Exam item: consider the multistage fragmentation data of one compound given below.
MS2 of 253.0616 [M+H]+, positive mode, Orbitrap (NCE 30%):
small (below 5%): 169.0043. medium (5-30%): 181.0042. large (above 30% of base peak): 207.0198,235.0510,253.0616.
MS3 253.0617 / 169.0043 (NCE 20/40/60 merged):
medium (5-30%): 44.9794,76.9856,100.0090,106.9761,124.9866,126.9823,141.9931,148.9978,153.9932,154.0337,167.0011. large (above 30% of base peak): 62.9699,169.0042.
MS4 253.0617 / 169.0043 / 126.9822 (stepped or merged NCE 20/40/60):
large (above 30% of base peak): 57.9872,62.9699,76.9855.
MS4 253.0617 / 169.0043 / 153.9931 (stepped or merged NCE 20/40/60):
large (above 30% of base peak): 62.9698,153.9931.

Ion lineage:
C9H12F3N2OS+, minus C5H8O gives C4H4F3N2S+, minus CH2N2 gives C3H2F3S+
C9H12F3N2OS+, minus C5H8O gives C4H4F3N2S+, minus HN gives C4H3F3NS+
{"formula": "C9H11F3N2OS", "smiles": "OC1CCCN(c2ncc(C(F)(F)F)s2)C1"}
